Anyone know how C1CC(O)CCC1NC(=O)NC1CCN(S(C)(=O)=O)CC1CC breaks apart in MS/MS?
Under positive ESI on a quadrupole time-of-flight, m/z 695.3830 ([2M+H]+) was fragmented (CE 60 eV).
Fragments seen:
95.086 7%
108.012 6%
110.095 4%
111.105 6%
148.043 2%
190.090 100%
